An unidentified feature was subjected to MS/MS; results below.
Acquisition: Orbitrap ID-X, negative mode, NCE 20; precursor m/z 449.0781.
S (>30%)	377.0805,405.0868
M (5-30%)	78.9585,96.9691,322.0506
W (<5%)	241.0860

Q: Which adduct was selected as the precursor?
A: [M-H]-
Q: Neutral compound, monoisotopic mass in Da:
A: 450.0853
Q: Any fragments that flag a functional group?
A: 96.9691 = dihydrogen phosphate, 78.9585 = metaphosphate
Q: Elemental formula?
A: C17H16FN6O6P
Q: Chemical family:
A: Phenylpyridines
Q: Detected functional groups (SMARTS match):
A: phosphate, carbamate, benzene ring, pyridine, aryl fluoride
Q: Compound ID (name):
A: Tedizolid phosphate
Q: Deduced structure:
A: Cn1nnc(-c2ccc(-c3ccc(N4CC(COP(=O)(O)O)OC4=O)cc3F)cn2)n1
